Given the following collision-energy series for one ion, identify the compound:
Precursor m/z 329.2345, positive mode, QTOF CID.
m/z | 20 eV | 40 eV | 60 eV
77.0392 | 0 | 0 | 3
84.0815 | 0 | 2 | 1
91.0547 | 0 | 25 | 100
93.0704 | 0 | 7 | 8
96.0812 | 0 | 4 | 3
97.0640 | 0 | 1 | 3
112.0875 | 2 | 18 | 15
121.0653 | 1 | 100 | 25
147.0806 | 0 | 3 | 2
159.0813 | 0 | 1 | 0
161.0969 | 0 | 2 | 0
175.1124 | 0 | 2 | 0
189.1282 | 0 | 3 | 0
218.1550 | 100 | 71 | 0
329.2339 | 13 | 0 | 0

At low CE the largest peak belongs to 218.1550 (C14H20NO+); by high CE, 91.0547 (C7H7+) is largest.
adduct	[M+H]+
fragments	218.1550 C14H20NO+; 121.0653 C8H9O+; 112.0875 C5H10N3+; 91.0547 C7H7+
formula	C19H28N4O
smiles	CCc1nnc(CN2CC(C)CCC2c2ccccc2OC)n1C
